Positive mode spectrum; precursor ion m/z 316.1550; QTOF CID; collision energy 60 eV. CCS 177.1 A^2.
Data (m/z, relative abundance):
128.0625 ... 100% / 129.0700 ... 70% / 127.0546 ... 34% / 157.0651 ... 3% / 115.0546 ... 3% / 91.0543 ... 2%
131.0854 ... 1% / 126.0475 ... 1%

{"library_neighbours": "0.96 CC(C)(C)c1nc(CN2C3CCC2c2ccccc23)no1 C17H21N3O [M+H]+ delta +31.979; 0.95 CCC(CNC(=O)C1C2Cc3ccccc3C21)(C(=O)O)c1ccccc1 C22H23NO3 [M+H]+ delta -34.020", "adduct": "[M+H]+", "neutral_mass": "315.1471", "formula": "C18H21NO4", "precursor_ion": "C18H22NO4+", "diagnostic_ions": "91.0543 = benzyl/tropylium", "smiles": "O=C(O)CC1(NC(=O)C2C3Cc4ccccc4C32)CCOCC1", "name": "2-(4-{1H,1aH,6H,6aH-cyclopropa[a]indene-1-amido}oxan-4-yl)acetic acid"}
